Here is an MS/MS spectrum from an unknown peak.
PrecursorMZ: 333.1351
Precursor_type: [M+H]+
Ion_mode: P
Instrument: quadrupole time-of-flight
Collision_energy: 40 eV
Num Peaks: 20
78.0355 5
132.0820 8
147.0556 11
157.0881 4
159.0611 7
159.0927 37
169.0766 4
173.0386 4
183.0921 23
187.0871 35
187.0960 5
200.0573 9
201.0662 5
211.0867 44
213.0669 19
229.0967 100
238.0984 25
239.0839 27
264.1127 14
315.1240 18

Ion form [M+H]+; neutral M computed as 333.1351 - 1.0073 = 332.1278.
There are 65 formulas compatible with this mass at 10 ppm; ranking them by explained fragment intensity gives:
C10H18FN8O2P +1.2 ppm, 98%
C19H16N4O2 +1.5 ppm, 96%
C16H17FN4O3 -1.9 ppm, 96%
C17H21N2O3P -3.5 ppm, 96%
C18H21ClN2O2 -4.0 ppm, 95%
Tie-break: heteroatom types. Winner C19H16N4O2 (+1.5 ppm, RDBE 14); runner-up C10H18FN8O2P needs more element kinds.
Key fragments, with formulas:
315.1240 C19H15N4O+, loss of water (H2O)
187.0871 C11H11N2O+, loss of C8H6N2O
169.0766 C11H9N2+, loss of C8H8N2O2
159.0927 C10H11N2+, loss of C9H6N2O2
147.0556 C8H7N2O+, loss of C11H10N2O
132.0820 C9H10N+, loss of C10H7N3O2
Conclusion: N-(1-ethyl-1H-indol-5-yl)-4-oxo-4H-pyrido[1,2-a]pyrimidine-3-carboxamide, C19H16N4O2, CCn1ccc2cc(NC(=O)c3cnc4ccccn4c3=O)ccc21.
Positional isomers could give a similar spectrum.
